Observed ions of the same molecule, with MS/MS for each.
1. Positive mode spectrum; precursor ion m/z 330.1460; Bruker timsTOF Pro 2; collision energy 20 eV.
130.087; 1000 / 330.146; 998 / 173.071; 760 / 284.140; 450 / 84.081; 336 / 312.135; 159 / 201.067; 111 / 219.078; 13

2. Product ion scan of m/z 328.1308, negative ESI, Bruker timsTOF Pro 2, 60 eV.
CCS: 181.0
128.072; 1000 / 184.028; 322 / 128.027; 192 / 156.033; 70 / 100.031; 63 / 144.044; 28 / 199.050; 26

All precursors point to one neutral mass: 329.1387 from 330.1460 as [M+H]+; 329.1381 from 328.1308 as [M-H]-.
{"formula": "C17H19N3O4", "fragments": "from the [M+H]+ precursor, 312.135 C17H18N3O3+, 284.140 C16H18N3O2+, 173.071 C10H9N2O+, 130.087 C6H12NO2+, 84.081 C5H10N+", "smiles": "C(=O)(O)C1CCCCN1C(=O)Cc1nn(C)c(=O)c2ccccc12"}
